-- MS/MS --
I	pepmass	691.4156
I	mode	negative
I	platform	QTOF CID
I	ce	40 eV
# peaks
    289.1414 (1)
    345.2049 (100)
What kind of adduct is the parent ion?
[2M-H]-
Which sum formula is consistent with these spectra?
C17H26N6O2
Q: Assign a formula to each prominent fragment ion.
345.2049 C17H25N6O2-
What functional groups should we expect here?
amide, piperidine, pyrazole
Assigned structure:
CCc1c(C(=O)N2CCC(c3nc(=O)[nH][nH]3)CC2)cnn1C(C)(C)C
